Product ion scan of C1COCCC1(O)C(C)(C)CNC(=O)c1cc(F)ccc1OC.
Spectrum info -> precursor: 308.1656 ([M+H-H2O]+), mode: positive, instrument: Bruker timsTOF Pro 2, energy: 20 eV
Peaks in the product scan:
strong (>30%): 153.035 [C8H6FO2+] 182.062 [C9H9FNO2+] 308.166 [C17H23FNO3+]
medium (5-30%): 170.061 [C8H9FNO2+]
weak (<5%): 95.086 [C7H11+] 121.102 278.156 [C16H21FNO2+] 290.156 [C17H21FNO2+]
